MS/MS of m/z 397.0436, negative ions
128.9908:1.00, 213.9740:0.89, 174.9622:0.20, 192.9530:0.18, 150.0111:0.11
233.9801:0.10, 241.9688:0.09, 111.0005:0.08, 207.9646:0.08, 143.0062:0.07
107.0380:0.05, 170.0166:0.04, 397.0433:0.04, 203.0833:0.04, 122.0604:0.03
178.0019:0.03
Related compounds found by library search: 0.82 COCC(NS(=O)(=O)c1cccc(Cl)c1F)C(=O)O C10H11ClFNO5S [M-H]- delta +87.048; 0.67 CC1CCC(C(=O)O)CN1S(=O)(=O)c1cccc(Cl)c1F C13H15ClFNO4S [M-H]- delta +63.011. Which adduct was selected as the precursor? [M-H]-. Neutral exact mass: 398.0503. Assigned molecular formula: C17H16ClFN2O4S. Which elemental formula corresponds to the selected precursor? C17H15ClFN2O4S-. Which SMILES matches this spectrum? COc1ccccc1N1CCC(NS(=O)(=O)c2cc(Cl)ccc2F)C1=O. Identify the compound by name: 5-chloro-2-fluoro-N-[1-(2-methoxyphenyl)-2-oxopyrrolidin-3-yl]benzene-1-sulfonamide. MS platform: Bruker timsTOF Pro 2. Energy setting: 40 eV. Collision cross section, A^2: 187.6.
